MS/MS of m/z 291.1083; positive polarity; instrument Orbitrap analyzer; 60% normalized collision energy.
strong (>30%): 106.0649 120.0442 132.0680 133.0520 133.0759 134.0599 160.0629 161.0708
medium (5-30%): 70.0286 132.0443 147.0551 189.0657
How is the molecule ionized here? [M+H]+. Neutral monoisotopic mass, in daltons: 290.1015. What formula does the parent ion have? C13H15N4O4+. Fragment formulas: 134.0599 C8H8NO+; 133.0520 C8H7NO+; 132.0443 C8H6NO+; 120.0442 C7H6NO+; 106.0649 C7H8N+. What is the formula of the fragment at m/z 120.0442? C7H6NO+. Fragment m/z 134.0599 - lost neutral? C5H7N3O3. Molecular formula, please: C13H14N4O4. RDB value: 9. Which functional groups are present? carboxylic acid; amide; benzene ring. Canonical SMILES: CCOc1ccccc1NC(=O)c1cn(CC(=O)O)nn1.
